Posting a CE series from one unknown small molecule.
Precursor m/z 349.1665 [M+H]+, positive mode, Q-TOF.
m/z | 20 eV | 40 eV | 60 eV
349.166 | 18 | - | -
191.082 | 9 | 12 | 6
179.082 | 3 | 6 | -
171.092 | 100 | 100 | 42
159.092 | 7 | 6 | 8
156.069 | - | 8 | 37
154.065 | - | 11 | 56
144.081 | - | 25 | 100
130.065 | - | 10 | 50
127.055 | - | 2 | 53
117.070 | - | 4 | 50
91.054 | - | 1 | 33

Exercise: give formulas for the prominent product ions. 191.082 C10H11N2O2+; 171.092 C11H11N2+; 156.069 C10H8N2+; 154.065 C11H8N+; 130.065 C9H8N+; 91.054 C7H7+
Which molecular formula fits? C20H20N4O2
Output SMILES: Cc1cccc(-c2[nH]ncc2CNc2ccc(N3CCOC3=O)cc2)c1
Chemical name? 3-[4-({[5-(3-methylphenyl)-1H-pyrazol-4-yl]methyl}amino)phenyl]-1,3-oxazolidin-2-one
